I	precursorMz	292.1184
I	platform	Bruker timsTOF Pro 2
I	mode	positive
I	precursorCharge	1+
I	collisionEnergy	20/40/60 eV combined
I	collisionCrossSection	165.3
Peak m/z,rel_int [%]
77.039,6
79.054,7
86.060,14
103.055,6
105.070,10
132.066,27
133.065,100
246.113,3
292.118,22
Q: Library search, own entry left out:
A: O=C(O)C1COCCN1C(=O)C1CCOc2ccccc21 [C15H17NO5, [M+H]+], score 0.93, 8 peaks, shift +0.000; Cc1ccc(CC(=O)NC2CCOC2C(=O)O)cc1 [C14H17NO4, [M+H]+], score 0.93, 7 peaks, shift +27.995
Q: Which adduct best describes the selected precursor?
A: [M+H]+
Q: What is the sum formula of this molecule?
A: C15H17NO5
Q: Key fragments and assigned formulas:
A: 133.065 C9H9O+, 132.066 C5H10NO3+, 86.060 C4H8NO+
Q: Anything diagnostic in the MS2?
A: 77.039 = phenyl
Q: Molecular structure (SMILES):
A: O=C(O)C1CN(C(=O)Cc2ccc3c(c2)CCO3)CCO1
Q: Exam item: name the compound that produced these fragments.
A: 4-[2-(2,3-dihydro-1-benzofuran-5-yl)acetyl]morpholine-2-carboxylic acid
